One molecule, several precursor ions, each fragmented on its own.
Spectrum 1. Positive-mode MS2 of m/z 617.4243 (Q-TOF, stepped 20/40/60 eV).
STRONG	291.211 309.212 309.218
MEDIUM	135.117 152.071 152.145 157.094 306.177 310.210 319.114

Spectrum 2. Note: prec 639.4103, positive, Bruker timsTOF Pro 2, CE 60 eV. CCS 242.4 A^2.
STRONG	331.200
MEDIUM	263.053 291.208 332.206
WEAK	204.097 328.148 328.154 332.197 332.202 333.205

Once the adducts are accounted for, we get 308.2085 from 617.4243 as [2M+H]+, 308.2105 from 639.4103 as [2M+Na]+.
{"formula": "C17H28N2O3", "fragments": "from the [2M+Na]+ precursor, 331.200 C17H28N2NaO3+", "smiles": "N1(C(=O)C(C)C2CCC(=O)N2)CCCC1C1CCCCC1O"}
